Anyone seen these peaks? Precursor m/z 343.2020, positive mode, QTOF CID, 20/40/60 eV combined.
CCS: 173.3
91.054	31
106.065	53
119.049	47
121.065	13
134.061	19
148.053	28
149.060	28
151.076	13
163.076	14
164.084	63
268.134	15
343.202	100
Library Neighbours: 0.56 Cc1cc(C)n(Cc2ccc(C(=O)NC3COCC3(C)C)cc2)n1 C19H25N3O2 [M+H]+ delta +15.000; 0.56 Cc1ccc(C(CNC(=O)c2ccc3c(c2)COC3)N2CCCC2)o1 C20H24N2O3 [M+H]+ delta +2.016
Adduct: [M+H]+
Neutral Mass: 342.1943
Formula: C20H26N2O3
Precursor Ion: C20H27N2O3+
Smiles: COc1ccc(CCNC(=O)c2ccc(CN(C)C)cc2)cc1OC
